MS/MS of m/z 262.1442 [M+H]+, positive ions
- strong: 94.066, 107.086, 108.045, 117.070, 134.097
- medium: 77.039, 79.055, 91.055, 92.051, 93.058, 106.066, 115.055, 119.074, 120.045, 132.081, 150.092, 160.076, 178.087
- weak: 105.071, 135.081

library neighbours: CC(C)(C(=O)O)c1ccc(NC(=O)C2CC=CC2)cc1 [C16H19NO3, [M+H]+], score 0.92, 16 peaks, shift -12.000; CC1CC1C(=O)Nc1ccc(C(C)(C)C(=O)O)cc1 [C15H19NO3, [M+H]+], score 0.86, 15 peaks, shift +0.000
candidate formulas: C8H19N7OS (-1.0 ppm), C15H19NO3 (+1.6 ppm), C9H20N5O2P (+5.6 ppm), C13H16FN5 (-7.9 ppm); 9 CHNOPSFCl formulas within 10 ppm
formula: C15H19NO3
fragments: 134.097 C9H12N+; 120.045 C7H6NO+; 117.070 C9H9+; 115.055 C9H7+; 107.086 C8H11+; 106.066 C7H8N+; 94.066 C6H8N+; 92.051 C6H6N+
diagnostic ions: 77.039 = phenyl
smiles: C=CCCC(=O)Nc1ccc(C(C)(C)C(=O)O)cc1
instrument: Bruker timsTOF Pro 2
collision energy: 40 eV
ccs: 167.4
